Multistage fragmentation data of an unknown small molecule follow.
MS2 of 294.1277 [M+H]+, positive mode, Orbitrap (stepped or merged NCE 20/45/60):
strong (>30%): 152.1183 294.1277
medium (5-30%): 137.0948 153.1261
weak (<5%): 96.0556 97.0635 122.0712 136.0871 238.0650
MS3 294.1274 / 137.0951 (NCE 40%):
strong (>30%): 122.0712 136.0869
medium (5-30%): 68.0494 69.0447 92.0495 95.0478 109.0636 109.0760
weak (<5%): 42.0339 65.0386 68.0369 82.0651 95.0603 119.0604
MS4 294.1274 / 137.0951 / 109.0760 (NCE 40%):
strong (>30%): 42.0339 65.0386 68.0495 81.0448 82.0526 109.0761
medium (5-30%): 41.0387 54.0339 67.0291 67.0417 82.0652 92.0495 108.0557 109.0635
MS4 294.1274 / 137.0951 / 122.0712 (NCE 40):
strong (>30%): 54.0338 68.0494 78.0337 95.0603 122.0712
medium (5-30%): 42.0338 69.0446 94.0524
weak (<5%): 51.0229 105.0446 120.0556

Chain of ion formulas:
C14H20N3O2S+, minus C7H9O2S gives C7H11N3+, minus CH2N gives C6H9N2+
C14H20N3O2S+, minus C7H9O2S gives C7H11N3+, minus CH3 gives C6H8N3+
Determine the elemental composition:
C14H19N3O2S
SMILES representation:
Cn1nc(C(C)(C)C)cc1NS(=O)(=O)c1ccccc1
